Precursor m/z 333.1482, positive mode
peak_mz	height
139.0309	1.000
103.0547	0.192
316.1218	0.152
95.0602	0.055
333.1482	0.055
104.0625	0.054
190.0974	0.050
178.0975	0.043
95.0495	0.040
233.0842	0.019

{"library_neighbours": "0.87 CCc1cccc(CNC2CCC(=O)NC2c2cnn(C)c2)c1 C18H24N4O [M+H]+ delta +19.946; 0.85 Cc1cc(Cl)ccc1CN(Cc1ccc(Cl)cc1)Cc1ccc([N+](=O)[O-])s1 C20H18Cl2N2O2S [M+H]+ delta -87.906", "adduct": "[M+H]+", "formula": "C17H21ClN4O", "fragments": "316.1218 C17H19ClN3O+, 139.0309 C8H8Cl+, 104.0625 C8H8+, 103.0547 C8H7+, 95.0602 C5H7N2+", "smiles": "Cc1cc(Cl)ccc1CNC1CCC(=O)NC1c1ccnn1C", "instrument": "Orbitrap ID-X", "collision_energy": "NCE 15/20/60 merged"}
